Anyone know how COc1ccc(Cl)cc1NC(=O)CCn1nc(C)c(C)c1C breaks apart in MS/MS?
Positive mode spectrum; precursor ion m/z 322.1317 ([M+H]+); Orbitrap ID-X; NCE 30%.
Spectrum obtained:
55.0177 29
111.0916 73
123.0917 4
158.0368 4
165.1024 100
194.0370 4
212.0477 31
